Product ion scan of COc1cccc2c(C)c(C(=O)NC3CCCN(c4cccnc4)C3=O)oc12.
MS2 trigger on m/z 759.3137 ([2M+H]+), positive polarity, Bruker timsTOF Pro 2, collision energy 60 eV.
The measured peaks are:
147.0918[15%] "C9H11N2+"
147.1154[3%]
189.0557[62%] "C11H9O3+"
190.0996[2%]
192.1158[4%]
218.0927[25%] "C11H12N3O2+"
293.1285[3%]
362.1510[8%] "C21H20N3O3+"
380.1618[100%] "C21H22N3O4+"
Ion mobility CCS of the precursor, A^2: 272.0
